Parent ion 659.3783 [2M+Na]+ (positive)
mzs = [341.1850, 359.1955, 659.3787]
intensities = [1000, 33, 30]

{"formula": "C18H26N2O3", "instrument": "Bruker timsTOF Pro 2", "collision_energy": "20 eV", "ccs": "247.8"}
